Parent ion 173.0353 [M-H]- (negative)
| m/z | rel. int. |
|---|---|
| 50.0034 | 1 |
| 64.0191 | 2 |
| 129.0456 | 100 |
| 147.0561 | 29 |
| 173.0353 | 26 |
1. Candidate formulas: C6H10ClF3 (+1.5 ppm), C9H6N2O2 (-2.0 ppm), C4H7ClN6 (+2.9 ppm)
2. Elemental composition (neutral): C9H6N2O2
3. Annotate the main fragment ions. 129.0456 C8H5N2-
4. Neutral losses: CO2 (carbon dioxide) to 129.0456
5. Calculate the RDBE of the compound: 8
6. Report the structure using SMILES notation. O=C(O)c1cnc2cccnc2c1
7. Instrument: Orbitrap ID-X, MSn scans merged into one pseudo-MS2
8. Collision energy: merged NCE 15/20/40/60
